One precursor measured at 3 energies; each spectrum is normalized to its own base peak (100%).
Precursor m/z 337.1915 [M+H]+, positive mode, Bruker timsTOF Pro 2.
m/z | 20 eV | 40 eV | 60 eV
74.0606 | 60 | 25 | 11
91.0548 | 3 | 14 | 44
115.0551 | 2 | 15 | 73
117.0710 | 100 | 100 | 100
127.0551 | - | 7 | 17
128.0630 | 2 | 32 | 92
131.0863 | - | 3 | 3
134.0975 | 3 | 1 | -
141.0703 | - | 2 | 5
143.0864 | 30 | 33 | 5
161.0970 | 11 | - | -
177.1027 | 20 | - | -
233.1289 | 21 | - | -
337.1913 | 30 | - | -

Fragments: 233.1289 C13H17N2O2+; 177.1027 C10H13N2O+; 161.0970 C11H13O+; 143.0864 C11H11+; 128.0630 C10H8+; 127.0551 C10H7+; 117.0710 C9H9+; 115.0551 C9H7+
Formula: C21H24N2O2
Smiles: O=C(NCC1Cc2ccccc21)NC1CCOC(c2ccccc2)C1
Name: 3-({bicyclo[4.2.0]octa-1,3,5-trien-7-yl}methyl)-1-(2-phenyloxan-4-yl)urea
